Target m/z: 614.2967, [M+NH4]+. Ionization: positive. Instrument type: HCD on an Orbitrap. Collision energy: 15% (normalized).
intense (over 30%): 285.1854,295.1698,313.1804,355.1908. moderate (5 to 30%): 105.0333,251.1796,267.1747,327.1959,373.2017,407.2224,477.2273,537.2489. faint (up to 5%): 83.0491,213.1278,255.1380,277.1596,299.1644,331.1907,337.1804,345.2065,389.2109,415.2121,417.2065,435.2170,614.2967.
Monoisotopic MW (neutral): 596.2621. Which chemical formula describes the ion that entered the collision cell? C33H44NO10+. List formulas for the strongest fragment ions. 537.2489 C31H37O8+, 477.2273 C29H33O6+, 415.2121 C24H31O6+, 373.2017 C22H29O5+, 355.1908 C22H27O4+, 105.0333 C7H5O+. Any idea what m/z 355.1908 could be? C22H27O4+. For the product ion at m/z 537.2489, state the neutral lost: C2H7NO2. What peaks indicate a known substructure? 105.0333 = benzoyl. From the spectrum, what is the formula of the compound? C33H40O10. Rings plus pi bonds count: 14. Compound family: Diterpenoids. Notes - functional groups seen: ester; ketone; benzene ring. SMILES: CC(=O)OC1C(C)=CC(=O)C(OC(C)=O)C(C)(C)C=CC(C)C(=O)C2(OC(C)=O)CC(C)C(OC(=O)c3ccccc3)C12.
